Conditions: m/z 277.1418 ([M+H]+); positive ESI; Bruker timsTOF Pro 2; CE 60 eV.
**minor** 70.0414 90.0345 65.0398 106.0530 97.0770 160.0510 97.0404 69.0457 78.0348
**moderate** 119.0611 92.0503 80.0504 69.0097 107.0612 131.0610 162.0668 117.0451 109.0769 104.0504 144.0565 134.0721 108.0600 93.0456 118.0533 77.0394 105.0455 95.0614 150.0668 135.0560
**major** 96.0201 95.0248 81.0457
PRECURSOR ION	C12H17N6O2+
FORMULA	C12H16N6O2
GROUPS	amide; pyrazole
SMILES	CCn1nccc1C1OCCC1NC(=O)c1nc[nH]n1
